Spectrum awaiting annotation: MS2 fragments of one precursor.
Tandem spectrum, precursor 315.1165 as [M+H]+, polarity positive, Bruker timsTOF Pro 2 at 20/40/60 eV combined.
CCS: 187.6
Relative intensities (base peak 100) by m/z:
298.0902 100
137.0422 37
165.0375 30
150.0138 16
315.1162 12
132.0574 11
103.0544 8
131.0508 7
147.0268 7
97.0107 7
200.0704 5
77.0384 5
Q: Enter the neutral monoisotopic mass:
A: 314.1089
Q: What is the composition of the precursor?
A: C17H19N2O2S+
Q: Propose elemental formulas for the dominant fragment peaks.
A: 298.0902 C17H16NO2S+, 165.0375 C9H9OS+, 137.0422 C8H9S+
Q: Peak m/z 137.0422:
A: C8H9S+
Q: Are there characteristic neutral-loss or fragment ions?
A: 77.0384 = phenyl
Q: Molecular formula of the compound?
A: C17H18N2O2S
Q: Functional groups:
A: amide, benzene ring, thiophene
Q: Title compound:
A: 2-methyl-3-[2-(5-methylthiophen-2-yl)cyclopropaneamido]benzamide
Q: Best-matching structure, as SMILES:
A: Cc1ccc(C2CC2C(=O)Nc2cccc(C(N)=O)c2C)s1
